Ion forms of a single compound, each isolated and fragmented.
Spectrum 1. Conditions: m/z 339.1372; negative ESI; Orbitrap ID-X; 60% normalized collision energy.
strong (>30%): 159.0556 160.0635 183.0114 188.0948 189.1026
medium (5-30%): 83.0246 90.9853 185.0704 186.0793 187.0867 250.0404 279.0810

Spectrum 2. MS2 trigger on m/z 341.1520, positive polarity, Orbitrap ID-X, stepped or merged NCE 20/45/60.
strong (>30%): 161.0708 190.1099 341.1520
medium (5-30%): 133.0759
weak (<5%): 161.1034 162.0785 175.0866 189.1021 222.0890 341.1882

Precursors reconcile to 340.1445 from 339.1372 as [M-H]-, 340.1447 from 341.1520 as [M+H]+.
formula	C16H24N2O4S
fragments	from the [M+H]+ precursor, 190.1099 C11H14N2O+; 189.1021 C11H13N2O+; 162.0785 C9H10N2O+; 161.0708 C9H9N2O+; 133.0759 C8H9N2+
smiles	CCN1C(=O)CCc2cc(NS(=O)(=O)CCOC(C)C)ccc21
